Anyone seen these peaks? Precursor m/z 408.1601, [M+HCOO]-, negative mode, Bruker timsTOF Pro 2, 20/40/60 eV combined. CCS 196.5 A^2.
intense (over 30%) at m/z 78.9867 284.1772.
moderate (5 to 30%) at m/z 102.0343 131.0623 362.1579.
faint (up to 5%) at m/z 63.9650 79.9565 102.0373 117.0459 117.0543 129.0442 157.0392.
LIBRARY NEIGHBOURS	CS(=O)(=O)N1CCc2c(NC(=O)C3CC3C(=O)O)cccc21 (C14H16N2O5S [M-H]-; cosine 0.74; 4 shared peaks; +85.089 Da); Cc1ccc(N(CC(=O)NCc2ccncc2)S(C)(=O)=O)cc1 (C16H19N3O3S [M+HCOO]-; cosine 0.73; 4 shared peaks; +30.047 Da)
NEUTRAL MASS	363.1617
FORMULA	C18H25N3O3S
GROUPS	amide; aniline nitrogen; nitrile; sulfonamide; benzene ring; long alkyl chain
SMILES	CS(=O)(=O)N(CC(=O)NC1CCCCCCC1)c1cccc(C#N)c1
NAME	2-[N-(3-cyanophenyl)methanesulfonamido]-N-cyclooctylacetamide
